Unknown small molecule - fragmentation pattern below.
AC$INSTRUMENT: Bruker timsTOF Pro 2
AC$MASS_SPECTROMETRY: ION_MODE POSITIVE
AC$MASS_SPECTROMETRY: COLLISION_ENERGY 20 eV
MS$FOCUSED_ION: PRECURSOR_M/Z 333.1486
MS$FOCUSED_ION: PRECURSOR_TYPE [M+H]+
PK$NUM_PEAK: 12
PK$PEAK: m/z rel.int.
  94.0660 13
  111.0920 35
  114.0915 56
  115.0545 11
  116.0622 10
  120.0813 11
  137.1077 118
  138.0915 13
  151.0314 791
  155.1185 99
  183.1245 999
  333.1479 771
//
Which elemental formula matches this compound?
C17H21ClN4O
Propose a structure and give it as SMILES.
OC1CCN(Cc2cn(C3CCc4cc(Cl)ccc43)nn2)CC1
